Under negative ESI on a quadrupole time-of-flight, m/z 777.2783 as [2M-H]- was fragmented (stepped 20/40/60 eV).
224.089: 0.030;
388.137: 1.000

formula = C21H21F2NO4
precursor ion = C42H41F4N2O8-
fragments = 224.089 C12H12F2NO-
smiles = CN(Cc1ccc(OCC(=O)O)cc1)C(=O)C1(c2c(F)cccc2F)CCC1
